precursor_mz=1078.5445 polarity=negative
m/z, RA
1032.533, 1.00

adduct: [M+HCOO]-
neutral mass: 1033.5458
formula: C50H83NO21
class: Steroids and steroid derivatives / Steroidal glycosides
smiles: CC1CCC2(NC1)OC1CC3C4CCC5CC(OC6OC(CO)C(OC7OC(CO)C(O)C(OC8OCC(O)C(O)C8O)C7OC7OC(CO)C(O)C(O)C7O)C(O)C6O)CCC5(C)C4CCC3(C)C1C2C
name: Tomatine
main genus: Solanum
instrument: Orbitrap ID-X
collision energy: NCE 15
